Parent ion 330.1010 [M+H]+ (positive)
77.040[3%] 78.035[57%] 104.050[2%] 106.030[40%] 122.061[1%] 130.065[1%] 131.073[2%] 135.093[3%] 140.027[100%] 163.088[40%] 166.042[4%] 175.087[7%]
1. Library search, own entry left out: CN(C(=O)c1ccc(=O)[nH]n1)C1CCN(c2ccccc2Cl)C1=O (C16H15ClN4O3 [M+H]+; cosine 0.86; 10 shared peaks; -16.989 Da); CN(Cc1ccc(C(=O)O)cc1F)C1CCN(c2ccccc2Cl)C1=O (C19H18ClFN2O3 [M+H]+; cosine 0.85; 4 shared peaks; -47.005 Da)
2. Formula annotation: C17H16ClN3O2
3. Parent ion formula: C17H17ClN3O2+
4. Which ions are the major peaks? 175.087 C10H11N2O+; 166.042 C9H9ClN+; 140.027 C7H7ClN+; 135.093 C8H11N2+; 106.030 C6H4NO+; 78.035 C5H4N+
5. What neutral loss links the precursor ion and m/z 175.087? C7H6ClNO
6. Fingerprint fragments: 77.040 = phenyl
7. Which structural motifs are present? amide, lactam, benzene ring, pyridine, aryl chloride
8. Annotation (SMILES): CN(C(=O)c1ccccn1)C1CCN(c2ccccc2Cl)C1=O
9. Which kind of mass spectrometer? Bruker timsTOF Pro 2
10. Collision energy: 40 eV
11. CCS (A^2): 172.6
